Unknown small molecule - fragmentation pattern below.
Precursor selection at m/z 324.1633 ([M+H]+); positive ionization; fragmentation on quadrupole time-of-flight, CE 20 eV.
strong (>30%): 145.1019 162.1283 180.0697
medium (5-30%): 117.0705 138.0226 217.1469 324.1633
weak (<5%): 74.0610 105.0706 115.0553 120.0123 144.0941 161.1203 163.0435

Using [M+H]+, the arithmetic 324.1633 - 1.0073 gives 323.1560 Da for M.
Candidates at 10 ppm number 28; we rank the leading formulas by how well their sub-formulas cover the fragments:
C15H19F2N5O +0.8 ppm, 100%
C17H25NO3S +1.6 ppm, 100%
C18H18FN5 +4.3 ppm, 98%
C17H25NO3S or C15H19F2N5O? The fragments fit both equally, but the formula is C17H25NO3S (+1.6 ppm, RDBE 6).
Interpreting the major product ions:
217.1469 C14H19NO+, loss of C3H7O2S
180.0697 C6H14NO3S+, loss of C11H12
162.1283 C11H16N+, loss of C6H10O3S
145.1019 C11H13+, loss of C6H13NO3S
138.0226 C3H8NO3S+, loss of C14H18
117.0705 C9H9+, loss of C8H17NO3S
74.0610 C3H8NO+, loss of C14H18O2S
Which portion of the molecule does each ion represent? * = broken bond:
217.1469 *C(C)C(=O)NCC1(c2ccccc2C)CC1
180.0697 *NC(=O)C(C)S(=O)(=O)C(C)C
162.1283 *NCC1(c2ccccc2C)CC1
145.1019 *CC1(c2ccccc2C)CC1
The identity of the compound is Cc1ccccc1C1(CNC(=O)C(C)S(=O)(=O)C(C)C)CC1, formula C17H25NO3S.
